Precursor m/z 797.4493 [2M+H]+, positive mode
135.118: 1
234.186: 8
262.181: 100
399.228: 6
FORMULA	C23H30N2O4
NAME	2-[(adamantan-1-yl)formamido]-N-(1,3-dioxaindan-5-yl)-3-methylbutanamide
SMILES	c1cc2c(cc1NC(=O)C(NC(=O)C13CC4CC(CC(C4)C1)C3)C(C)C)OCO2
INSTRUMENT	Bruker timsTOF Pro 2
COLLISION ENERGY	40 eV
CCS	284.9
